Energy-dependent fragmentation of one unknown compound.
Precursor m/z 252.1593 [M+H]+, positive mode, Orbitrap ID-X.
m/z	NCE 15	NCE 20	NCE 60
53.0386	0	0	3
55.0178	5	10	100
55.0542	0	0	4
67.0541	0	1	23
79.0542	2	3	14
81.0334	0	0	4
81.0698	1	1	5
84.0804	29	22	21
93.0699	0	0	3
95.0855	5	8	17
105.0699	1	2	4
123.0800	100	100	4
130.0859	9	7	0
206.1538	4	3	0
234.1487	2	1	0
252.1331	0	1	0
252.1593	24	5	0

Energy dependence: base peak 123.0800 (C8H11O+) at low CE -> 55.0178 (C3H3O+) at high CE.
Q: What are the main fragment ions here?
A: 123.0800 C8H11O+; 95.0855 C7H11+; 84.0804 C5H10N+; 79.0542 C6H7+; 67.0541 C5H7+; 55.0178 C3H3O+
Q: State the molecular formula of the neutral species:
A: C14H21NO3
Q: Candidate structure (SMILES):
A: O=C(NC1(C(=O)O)CCCC1)C1CC12CCCC2
